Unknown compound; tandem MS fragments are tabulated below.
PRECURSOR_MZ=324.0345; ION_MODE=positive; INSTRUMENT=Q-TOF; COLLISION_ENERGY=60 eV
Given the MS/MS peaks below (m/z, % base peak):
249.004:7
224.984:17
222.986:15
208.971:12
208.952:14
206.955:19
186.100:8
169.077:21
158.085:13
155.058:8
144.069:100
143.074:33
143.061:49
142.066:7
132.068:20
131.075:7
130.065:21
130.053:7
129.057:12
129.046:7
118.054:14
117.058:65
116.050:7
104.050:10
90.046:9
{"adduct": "[M+H]+", "formula": "C13H14BrN3O2", "smiles": "N#Cc1cc(Br)ccc1N1CCN(C(=O)CO)CC1", "name": "5-bromo-2-[4-(2-hydroxyacetyl)piperazin-1-yl]benzonitrile"}
